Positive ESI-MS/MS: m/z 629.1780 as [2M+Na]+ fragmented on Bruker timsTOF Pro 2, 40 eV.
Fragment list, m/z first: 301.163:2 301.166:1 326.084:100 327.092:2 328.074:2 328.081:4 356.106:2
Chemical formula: C13H18FNO4S.
